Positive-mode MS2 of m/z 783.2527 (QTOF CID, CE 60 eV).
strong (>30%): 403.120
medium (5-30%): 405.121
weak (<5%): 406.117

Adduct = [2M+Na]+
Neutral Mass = 380.1307
Formula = C20H20N4O2S
